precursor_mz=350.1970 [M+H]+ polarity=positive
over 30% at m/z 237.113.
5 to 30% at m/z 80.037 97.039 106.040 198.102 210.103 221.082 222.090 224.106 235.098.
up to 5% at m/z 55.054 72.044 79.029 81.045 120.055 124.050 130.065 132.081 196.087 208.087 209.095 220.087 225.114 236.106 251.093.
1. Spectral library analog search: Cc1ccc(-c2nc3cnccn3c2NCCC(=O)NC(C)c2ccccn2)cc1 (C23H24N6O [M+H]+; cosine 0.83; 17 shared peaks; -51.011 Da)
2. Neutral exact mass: 349.1903
3. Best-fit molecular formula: C20H23N5O
4. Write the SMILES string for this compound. Cc1ccc(-c2nc3cnccn3c2NCCC(=O)NCC2CC2)cc1
5. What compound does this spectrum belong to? N-(CYCLOPROPYLMETHYL)-3-{[2-(4-METHYLPHENYL)IMIDAZO[1,2-A]PYRAZIN-3-YL]AMINO}PROPANAMIDE
6. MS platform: Orbitrap ID-X
7. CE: NCE 60
